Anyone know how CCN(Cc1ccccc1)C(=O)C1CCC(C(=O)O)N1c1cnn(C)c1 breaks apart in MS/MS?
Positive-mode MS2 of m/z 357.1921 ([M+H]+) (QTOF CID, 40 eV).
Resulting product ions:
No.	Mass	INTENSITY	ion
1	91.0536	4	C7H7+
2	148.0874	57	C8H10N3+
3	150.1038	2	C8H12N3+
4	166.0983	10	C8H12N3O+
5	194.0929	100	C9H12N3O2+
Collision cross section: 181.7
